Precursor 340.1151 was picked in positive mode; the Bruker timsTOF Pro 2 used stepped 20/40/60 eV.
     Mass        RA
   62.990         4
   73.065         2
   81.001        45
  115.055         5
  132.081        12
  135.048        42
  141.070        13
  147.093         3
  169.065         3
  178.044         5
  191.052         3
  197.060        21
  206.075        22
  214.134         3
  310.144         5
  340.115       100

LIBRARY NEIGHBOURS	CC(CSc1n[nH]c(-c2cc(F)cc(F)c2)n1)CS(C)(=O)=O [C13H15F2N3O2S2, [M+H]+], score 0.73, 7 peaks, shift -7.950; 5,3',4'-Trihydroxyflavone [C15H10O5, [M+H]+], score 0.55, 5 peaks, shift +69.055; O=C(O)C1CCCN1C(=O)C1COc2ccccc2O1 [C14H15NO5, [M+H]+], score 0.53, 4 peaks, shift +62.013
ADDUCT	[M+H]+
CANDIDATE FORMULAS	C13H15F2N7S (+0.2 ppm), C15H13N7O3 (-0.5 ppm), C15H21N3O2S2 (+0.9 ppm); 72 CHNOPSFCl formulas within 10 ppm
FORMULA	C15H21N3O2S2
FRAGMENTS	206.075 C10H12N3S+; 178.044 C8H8N3S+; 135.048 C5H11O2S+; 81.001 CH5O2S+; 62.990 CH3OS+
SMILES	CCc1ccc(-c2nnc(SCC(C)CS(C)(=O)=O)[nH]2)cc1
NAME	3-(4-ethylphenyl)-5-[(3-methanesulfonyl-2-methylpropyl)sulfanyl]-4H-1,2,4-triazole
